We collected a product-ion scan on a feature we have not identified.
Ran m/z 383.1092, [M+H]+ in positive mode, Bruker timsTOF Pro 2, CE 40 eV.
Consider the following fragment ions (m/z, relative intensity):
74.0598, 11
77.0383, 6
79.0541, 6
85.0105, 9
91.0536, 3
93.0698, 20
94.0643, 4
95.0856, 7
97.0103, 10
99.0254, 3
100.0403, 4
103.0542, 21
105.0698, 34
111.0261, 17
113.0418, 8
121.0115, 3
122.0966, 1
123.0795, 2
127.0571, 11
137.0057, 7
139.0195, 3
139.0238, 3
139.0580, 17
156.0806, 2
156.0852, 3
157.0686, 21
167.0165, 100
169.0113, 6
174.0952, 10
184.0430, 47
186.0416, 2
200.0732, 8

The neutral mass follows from [M+H]+ as 383.1092 - 1.0073 = 382.1019 Da.
165 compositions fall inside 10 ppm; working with C17H22N2O4S2 (-0.5 ppm; RDBE 8).
Consistent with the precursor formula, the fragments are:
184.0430 C8H10NO2S+, loss of C9H13NO2S
167.0165 C8H7O2S+, loss of C9H16N2O2S
157.0686 C8H13OS+, loss of C9H10N2O3S
139.0580 C8H11S+, loss of C9H12N2O4S
127.0571 C7H11S+, loss of C10H12N2O4S
111.0261 C6H7S+, loss of C11H16N2O4S
105.0698 C8H9+, loss of C9H14N2O4S2
103.0542 C8H7+, loss of C9H16N2O4S2
93.0698 C7H9+, loss of C10H14N2O4S2
Fragment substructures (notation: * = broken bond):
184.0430 *NC1CS(=O)(=O)c2ccccc21
167.0165 *C1CS(=O)(=O)c2ccccc21
157.0686 *C1CCOC2(CCSC2)C1
Everything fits 3-(1,1-dioxo-2,3-dihydro-1lambda6-benzothiophen-3-yl)-1-{6-oxa-2-thiaspiro[4.5]decan-9-yl}urea, C17H22N2O4S2, SMILES S1CCC2(C1)CC(NC(=O)NC1CS(=O)(=O)c3ccccc31)CCO2.
